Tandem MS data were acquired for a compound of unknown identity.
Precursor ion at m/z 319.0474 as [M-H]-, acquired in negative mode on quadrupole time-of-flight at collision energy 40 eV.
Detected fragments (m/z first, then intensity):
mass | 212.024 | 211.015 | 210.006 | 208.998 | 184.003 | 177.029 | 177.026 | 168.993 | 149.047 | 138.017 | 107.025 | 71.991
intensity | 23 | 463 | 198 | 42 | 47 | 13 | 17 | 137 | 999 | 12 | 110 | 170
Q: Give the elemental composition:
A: C14H10F2N4OS
Q: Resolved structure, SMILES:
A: O=C(Cn1cccn1)Nc1nc(-c2ccc(F)c(F)c2)cs1
